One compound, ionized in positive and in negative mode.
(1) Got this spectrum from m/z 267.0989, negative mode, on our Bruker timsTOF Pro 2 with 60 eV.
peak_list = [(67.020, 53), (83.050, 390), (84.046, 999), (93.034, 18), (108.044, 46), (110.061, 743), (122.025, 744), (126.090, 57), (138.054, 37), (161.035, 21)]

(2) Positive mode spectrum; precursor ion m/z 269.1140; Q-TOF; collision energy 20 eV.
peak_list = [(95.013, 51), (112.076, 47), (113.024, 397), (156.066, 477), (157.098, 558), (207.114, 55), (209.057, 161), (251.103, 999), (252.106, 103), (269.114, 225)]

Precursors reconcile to 268.1062 from 267.0989 as [M-H]-; 268.1067 from 269.1140 as [M+H]+.
FORMULA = C12H16N2O5
FRAGMENTS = from the [M+H]+ precursor, 251.103 C12H15N2O4+, 209.057 C9H9N2O4+, 157.098 C7H13N2O2+, 156.066 C7H10NO3+, 113.024 C5H5O3+
SMILES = CC(C)N1C(=O)CC(NC(=O)C2(C(=O)O)CC2)C1=O
NAME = 1-{[2,5-dioxo-1-(propan-2-yl)pyrrolidin-3-yl]carbamoyl}cyclopropane-1-carboxylic acid
